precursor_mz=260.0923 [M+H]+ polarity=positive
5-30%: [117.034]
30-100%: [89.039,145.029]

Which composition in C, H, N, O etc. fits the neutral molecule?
C14H13NO4
Main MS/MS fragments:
145.029 C9H5O2+; 117.034 C8H5O+; 89.039 C7H5+
Annotation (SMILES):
O=C(O)C1CCCN1C(=O)c1coc2ccccc12
Which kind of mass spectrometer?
Bruker timsTOF Pro 2
Which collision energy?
60 eV
Collision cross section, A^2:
153.7
